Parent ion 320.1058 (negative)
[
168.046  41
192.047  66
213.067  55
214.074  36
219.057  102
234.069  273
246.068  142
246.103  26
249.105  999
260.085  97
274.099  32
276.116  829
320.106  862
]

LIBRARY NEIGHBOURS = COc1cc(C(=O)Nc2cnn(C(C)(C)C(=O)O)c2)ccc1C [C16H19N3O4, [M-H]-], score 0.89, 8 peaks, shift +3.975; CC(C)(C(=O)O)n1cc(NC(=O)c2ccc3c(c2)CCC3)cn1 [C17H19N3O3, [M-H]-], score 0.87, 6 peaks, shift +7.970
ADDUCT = [M-H]-
NEUTRAL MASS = 321.1125
FORMULA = C15H16FN3O4
FRAGMENTS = 276.116 C14H15FN3O2-, 246.068 C12H9FN3O2-, 234.069 C11H9FN3O2-
GROUPS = carboxylic acid, amide, methoxy, benzene ring, pyrazole, aryl fluoride
NAME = 2-[4-(3-fluoro-4-methoxybenzamido)-1H-pyrazol-1-yl]-2-methylpropanoic acid
SMILES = COc1ccc(C(=O)Nc2cnn(C(C)(C)C(=O)O)c2)cc1F
INSTRUMENT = Bruker timsTOF Pro 2
COLLISION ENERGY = 20 eV
CCS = 170.0
